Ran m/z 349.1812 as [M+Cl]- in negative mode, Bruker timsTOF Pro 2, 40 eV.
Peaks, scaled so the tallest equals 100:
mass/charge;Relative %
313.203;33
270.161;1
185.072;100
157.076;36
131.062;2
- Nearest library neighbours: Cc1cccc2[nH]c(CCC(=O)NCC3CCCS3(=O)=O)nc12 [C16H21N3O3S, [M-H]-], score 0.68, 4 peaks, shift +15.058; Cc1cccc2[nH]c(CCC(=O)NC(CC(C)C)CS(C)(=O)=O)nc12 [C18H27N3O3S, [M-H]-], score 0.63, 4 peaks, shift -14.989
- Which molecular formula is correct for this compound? C18H26N4O
- Structure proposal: Cc1cccc2[nH]c(CCC(=O)N3CCCC(C(C)N)C3)nc12
